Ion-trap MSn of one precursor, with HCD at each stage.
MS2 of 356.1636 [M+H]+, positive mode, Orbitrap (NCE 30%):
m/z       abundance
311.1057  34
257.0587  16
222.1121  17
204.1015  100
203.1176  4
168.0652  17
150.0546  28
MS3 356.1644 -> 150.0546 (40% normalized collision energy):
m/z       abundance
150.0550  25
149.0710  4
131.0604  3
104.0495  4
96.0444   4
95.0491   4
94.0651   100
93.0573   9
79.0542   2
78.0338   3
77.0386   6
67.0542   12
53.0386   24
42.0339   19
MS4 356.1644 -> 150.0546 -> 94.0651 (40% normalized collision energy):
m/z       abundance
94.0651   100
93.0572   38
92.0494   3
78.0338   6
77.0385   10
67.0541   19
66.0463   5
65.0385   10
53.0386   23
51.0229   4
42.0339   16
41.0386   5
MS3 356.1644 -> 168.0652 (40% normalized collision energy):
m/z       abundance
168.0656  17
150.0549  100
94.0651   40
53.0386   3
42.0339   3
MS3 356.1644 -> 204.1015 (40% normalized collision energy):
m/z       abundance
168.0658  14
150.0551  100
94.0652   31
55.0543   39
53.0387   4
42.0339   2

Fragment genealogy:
C16H26N3O4S+ -(C8H18N2O2S)-> C8H8NO2+ -(C2O2)-> C6H8N+
C16H26N3O4S+ -(C4H12N2O2S)-> C12H14NO2+
FORMULA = C16H25N3O4S
SMILES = Cc1cc(C)n(CC2CC2)c(=O)c1C(=O)NCCS(=O)(=O)N(C)C
